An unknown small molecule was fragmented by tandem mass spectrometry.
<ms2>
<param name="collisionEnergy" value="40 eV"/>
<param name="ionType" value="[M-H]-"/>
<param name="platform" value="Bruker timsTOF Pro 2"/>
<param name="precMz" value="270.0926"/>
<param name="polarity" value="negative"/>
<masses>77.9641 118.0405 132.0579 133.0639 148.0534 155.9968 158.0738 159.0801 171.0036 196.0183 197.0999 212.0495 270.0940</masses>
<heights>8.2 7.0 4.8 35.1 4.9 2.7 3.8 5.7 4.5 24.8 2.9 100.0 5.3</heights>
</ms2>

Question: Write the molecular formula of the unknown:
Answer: C11H17N3O3S
Question: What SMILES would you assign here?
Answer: C1(OC)CC(N(C)c2ccc(S(N)(=O)=O)cn2)C1
